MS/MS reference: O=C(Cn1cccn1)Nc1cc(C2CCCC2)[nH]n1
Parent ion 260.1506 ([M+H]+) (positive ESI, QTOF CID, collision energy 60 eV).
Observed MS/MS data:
[81.045 100] = C4H5N2+
[84.055 24] = C3H6N3+
[96.056 23] = C4H6N3+
[134.071 15] = C7H8N3+
[122.072 11] = C6H8N3+
[69.045 8] = C3H5N2+
[123.079 8]
[77.039 7]
[152.118 6] = C8H14N3+
[164.119 6] = C9H14N3+
[69.070 6] = C5H9+
[162.103 5] = C9H12N3+
